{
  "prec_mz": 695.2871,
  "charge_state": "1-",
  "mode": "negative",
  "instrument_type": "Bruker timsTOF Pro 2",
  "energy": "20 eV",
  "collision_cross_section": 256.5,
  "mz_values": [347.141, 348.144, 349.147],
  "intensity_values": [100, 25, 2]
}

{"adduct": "[2M-H]-", "neutral_mass": "348.1474", "formula": "C21H20N2O3"}
